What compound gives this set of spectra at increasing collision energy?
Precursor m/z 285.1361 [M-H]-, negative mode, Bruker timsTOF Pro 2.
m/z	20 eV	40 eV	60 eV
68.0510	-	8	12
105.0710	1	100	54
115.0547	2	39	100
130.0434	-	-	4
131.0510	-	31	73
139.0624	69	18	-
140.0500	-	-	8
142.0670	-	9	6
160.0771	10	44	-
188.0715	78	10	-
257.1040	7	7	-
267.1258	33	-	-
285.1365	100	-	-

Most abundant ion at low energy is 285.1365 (C15H17N4O2-); at high energy it is 115.0547 (C9H7-).
Fragments	267.1258 C15H15N4O-; 188.0715 C11H10NO2-; 160.0771 C10H10NO-; 139.0624 C5H7N4O-; 131.0510 C9H7O-; 115.0547 C9H7-; 105.0710 C8H9-; 68.0510 C4H6N-
Formula	C15H18N4O2
Name	1-ethyl-N-[(2-hydroxy-2,3-dihydro-1H-inden-2-yl)methyl]-1H-1,2,3-triazole-5-carboxamide
Smiles	n1(CC)nncc1C(=O)NCC1(O)Cc2ccccc2C1
